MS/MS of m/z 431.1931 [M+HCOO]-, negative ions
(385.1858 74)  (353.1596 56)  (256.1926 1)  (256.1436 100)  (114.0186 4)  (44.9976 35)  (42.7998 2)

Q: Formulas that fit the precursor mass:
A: C20H34O3S2 (-0.1 ppm), C20H26N4O4 (-1.3 ppm), C15H35ClN4OS2 (+2.1 ppm), C20H32ClFN2S (-2.5 ppm), C17H27FN4O5 (-4.3 ppm); 37 CHNOPSFCl formulas within 5 ppm
Q: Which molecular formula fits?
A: C20H26N4O4
Q: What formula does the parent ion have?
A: C21H27N4O6-
Q: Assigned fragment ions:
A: 44.9976 CHO2-
Q: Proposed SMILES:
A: COC(=O)C(C)NC(=O)N1CCN(C(=O)CCc2c[nH]c3ccccc23)CC1
Q: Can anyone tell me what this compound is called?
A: (S)-methyl 2-(4-(3-(1H-indol-3-yl)propanoyl)piperazine-1-carboxamido)propanoate
Q: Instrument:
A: Orbitrap ID-X
Q: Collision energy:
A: NCE 15%
